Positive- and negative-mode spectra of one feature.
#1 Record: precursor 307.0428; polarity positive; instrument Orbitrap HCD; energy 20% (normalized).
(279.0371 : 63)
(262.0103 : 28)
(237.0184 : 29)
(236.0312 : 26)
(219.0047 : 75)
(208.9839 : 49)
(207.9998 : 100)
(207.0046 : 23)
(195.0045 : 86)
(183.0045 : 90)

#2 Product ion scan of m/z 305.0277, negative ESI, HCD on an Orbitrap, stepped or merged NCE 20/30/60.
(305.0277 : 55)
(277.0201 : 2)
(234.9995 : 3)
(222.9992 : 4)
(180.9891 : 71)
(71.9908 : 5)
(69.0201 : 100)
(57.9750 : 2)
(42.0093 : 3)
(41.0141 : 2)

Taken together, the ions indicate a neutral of 306.0355 from 307.0428 as [M+H]+, 306.0350 from 305.0277 as [M-H]-.
{"formula": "C11H10N6OS2", "fragments": "from the [M+H]+ precursor, 219.0047 C10H7N2S2+, 208.9839 C8H5N2OS2+, 207.0046 C9H7N2S2+, 195.0045 C8H7N2S2+, 183.0045 C7H7N2S2+", "smiles": "O=C(CCn1cnnn1)Nc1nc(-c2cccs2)cs1"}
